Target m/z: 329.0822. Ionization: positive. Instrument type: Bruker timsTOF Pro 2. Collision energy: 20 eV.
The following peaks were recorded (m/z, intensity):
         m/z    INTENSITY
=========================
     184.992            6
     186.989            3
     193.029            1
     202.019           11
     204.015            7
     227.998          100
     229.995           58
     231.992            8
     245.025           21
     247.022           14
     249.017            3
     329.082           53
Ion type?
[M+H]+
Candidate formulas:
C15H18Cl2N2O2 (+1.2 ppm), C12H14FN4O4P (+3.8 ppm), C9H18FN4O4PS (-6.5 ppm); 94 CHNOPSFCl formulas within 10 ppm
Chemical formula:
C15H18Cl2N2O2
Which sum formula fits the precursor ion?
C15H19Cl2N2O2+
Give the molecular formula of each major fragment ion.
245.025 C10H11Cl2N2O+; 227.998 C10H8Cl2NO+; 202.019 C9H10Cl2N+; 184.992 C9H7Cl2+
Which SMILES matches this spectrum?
O=C(NC1CCOCC1)N1CCc2c(Cl)cc(Cl)cc2C1
Identified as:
5,7-dichloro-N-(oxan-4-yl)-1,2,3,4-tetrahydroisoquinoline-2-carboxamide
